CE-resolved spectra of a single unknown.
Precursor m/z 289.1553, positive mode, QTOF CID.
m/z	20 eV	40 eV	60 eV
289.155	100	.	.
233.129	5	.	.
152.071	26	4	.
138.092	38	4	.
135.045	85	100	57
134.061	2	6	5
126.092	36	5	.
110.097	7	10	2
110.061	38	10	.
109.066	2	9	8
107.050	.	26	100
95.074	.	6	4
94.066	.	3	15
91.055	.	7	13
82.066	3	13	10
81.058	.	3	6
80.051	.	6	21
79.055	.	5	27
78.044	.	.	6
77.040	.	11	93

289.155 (C16H21N2O3+) is most intense at low collision energy but is overtaken by 107.050 (C7H7O+) at high collision energy.
Identify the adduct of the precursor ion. [M+H]+. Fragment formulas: 152.071 C8H10NO2+, 138.092 C8H12NO+, 135.045 C8H7O2+, 126.092 C7H12NO+, 110.061 C6H8NO+, 107.050 C7H7O+, 94.066 C6H8N+, 91.055 C7H7+. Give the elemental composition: C16H20N2O3. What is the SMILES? CCc1noc(CC)c1CNC(=O)c1ccc(O)cc1C.
